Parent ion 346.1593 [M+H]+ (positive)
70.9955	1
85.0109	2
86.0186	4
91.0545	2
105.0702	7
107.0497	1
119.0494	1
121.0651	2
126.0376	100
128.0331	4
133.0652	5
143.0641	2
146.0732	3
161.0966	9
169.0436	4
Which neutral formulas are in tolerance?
C12H22F3N3O5 (+2.5 ppm), C18H23N3O2S (+2.7 ppm), C16H25FNO4P (+4.3 ppm), C13H21F2N7S (-7.8 ppm), C15H19N7O3 (-8.4 ppm); 59 CHNOPSFCl formulas within 10 ppm
Empirical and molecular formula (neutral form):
C18H23N3O2S
State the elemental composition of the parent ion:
C18H24N3O2S+
What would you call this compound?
1-[(4,5-dimethyl-1,3-thiazol-2-yl)methyl]-3-{[1-(2-methoxyphenyl)cyclopropyl]methyl}urea
Please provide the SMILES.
COc1ccccc1C1(CNC(=O)NCc2nc(C)c(C)s2)CC1
Instrument:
Bruker timsTOF Pro 2
Collision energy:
40 eV
CCS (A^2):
180.1
